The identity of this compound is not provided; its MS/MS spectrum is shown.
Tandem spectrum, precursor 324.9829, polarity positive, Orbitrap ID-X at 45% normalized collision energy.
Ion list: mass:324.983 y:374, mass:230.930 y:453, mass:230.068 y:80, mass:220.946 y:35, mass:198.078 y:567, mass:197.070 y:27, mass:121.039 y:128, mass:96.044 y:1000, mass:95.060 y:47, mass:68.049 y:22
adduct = [M+H]+
fragments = 230.930 C7H4IO+; 198.078 C12H10N2O+; 121.039 C6H5N2O+; 95.060 C5H7N2+
formula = C12H9IN2O
smiles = O=C(Nc1cccnc1)c1cccc(I)c1
name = 3-iodo-N-(pyridin-3-yl)benzamide
